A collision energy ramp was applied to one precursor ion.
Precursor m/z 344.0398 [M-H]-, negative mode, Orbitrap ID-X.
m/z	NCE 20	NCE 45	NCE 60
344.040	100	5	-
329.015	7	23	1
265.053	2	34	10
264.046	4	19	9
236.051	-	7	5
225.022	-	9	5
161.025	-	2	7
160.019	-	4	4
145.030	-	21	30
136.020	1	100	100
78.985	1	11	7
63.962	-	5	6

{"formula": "C17H12FNO4S", "smiles": "CS(=O)(=O)c1ccc(Oc2cc(F)cc(C#N)c2)c2c1C(=O)CC2"}
